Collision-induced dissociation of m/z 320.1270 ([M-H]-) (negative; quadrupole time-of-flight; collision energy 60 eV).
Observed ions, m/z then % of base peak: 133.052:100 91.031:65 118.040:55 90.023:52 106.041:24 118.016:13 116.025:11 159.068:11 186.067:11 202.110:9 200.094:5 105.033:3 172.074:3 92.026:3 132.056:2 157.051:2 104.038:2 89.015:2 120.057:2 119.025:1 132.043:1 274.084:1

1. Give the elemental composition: C16H15N7O
2. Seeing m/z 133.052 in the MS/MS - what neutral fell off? C10H9N3O
3. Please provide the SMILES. N#Cc1c[nH]c(C(=O)N2CCC(Nc3ccc4nccn4n3)C2)c1
